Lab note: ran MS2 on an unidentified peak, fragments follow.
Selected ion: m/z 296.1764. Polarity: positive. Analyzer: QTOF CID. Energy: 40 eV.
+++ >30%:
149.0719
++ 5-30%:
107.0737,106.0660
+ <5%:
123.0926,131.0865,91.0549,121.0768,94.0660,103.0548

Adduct [M+H]+ -> M = 296.1764 - 1.0073 = 295.1691 Da
15 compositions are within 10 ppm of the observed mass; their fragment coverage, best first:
C15H22FN3O2 -1.6 ppm, 100%
C18H21N3O +2.2 ppm, 100%
C15H25N3OS -9.2 ppm, 100%
Result: C18H21N3O (+2.2 ppm, RDBE 10). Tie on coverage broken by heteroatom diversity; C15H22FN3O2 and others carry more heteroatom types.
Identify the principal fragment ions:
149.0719 C8H9N2O+, loss of C10H13N
123.0926 C7H11N2+, loss of C11H11NO
107.0737 C7H9N+, loss of C11H13N2O
106.0660 C7H8N+, loss of C11H14N2O
Portions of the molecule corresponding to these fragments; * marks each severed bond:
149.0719 *C(=O)NCc1ccc(C)nc1
123.0926 *NCc1ccc(C)nc1
107.0737 *Cc1ccc(C)nc1
106.0660 *Cc1ccc(C)nc1
Identified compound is 1-[(6-methylpyridin-3-yl)methyl]-3-[(1-phenylcyclopropyl)methyl]urea; C18H21N3O; Cc1ccc(CNC(=O)NCC2(c3ccccc3)CC2)cn1
